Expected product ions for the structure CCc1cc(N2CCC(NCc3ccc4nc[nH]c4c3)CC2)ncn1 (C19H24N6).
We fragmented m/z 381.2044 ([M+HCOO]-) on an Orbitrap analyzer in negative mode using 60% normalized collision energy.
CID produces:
major (30-100%): [130.0531]
moderate (5-30%): [129.0454 / 131.0609 / 162.0430 / 335.1992]
